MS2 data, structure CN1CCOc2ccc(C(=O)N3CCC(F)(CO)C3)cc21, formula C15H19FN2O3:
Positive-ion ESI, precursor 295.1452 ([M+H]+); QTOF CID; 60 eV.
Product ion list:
65.039 12
73.045 59
74.040 12
77.038 21
80.050 18
85.044 18
91.054 11
92.050 48
120.045 91
120.081 14
133.053 43
148.076 100
